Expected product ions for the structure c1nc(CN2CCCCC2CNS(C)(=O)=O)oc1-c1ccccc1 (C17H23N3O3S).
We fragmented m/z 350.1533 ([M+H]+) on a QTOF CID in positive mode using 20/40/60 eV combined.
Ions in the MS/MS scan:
350.1540 47
205.1012 98
158.0609 100
127.1240 9
105.0342 9
103.0549 97
84.0811 17
77.0388 9
